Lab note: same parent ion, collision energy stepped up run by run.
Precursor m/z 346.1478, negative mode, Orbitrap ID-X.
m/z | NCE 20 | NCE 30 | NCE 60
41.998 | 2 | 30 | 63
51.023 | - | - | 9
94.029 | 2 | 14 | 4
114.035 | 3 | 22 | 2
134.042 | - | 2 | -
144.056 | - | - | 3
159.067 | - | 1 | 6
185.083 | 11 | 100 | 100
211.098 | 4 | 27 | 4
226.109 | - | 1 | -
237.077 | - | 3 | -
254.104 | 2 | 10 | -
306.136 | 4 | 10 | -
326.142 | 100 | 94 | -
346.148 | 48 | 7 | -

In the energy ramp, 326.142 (C17H17FN5O-) starts as the base peak and 185.083 (C10H9N4-) ends as it.
What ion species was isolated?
[M-H]-
Q: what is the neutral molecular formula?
C17H19F2N5O
Q: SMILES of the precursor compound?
C=CCC(F)(F)C(=O)N1CCN(c2cc(-c3cccnc3)[nH]n2)CC1
